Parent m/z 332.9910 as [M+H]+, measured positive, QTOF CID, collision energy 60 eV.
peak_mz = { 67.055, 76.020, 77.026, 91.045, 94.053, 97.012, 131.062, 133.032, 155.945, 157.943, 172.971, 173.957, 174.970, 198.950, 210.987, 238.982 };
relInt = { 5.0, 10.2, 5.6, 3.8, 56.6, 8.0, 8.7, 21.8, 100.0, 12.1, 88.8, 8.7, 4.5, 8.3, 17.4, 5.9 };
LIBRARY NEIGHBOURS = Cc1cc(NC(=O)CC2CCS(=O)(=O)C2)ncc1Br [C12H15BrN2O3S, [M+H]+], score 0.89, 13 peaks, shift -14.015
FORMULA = C11H13BrN2O3S
PRECURSOR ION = C11H14BrN2O3S+
SMILES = O=C(CC1CCS(=O)(=O)C1)Nc1ccc(Br)cn1
